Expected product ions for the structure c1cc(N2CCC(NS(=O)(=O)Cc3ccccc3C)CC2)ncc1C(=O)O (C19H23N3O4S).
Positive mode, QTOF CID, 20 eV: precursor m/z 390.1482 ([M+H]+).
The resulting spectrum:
strong (>30%): 105.0703 [C8H9+] 390.1492 [C19H24N3O4S+]
medium (5-30%): 165.0663 [C8H9N2O2+] 205.0978 [C11H13N2O2+] 282.1970 326.1871
weak (<5%): 151.0509 [C7H7N2O2+] 265.1703
Collision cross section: 188.3
